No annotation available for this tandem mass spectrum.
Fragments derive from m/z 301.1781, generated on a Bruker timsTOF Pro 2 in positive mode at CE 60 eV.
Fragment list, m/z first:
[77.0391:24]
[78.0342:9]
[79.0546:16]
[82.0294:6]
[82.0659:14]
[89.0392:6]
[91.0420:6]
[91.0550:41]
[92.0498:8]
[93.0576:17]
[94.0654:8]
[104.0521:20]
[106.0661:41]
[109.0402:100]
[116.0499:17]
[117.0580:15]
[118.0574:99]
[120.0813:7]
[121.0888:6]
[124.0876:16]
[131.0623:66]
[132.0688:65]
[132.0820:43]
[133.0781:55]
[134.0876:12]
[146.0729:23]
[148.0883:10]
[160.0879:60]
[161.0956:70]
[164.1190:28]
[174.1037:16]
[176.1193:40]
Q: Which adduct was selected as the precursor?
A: [M+H]+
Q: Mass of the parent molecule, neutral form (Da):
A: 300.1699
Q: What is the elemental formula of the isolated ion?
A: C15H21N6O+
Q: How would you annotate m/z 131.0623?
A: C8H7N2+
Q: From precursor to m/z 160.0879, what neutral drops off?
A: C6H11N3O
Q: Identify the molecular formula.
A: C15H20N6O
Q: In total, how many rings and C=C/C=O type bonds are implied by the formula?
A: 9
Q: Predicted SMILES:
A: Cc1[nH]ncc1C(=O)N1CCCC1c1ccc(N(C)C)nn1
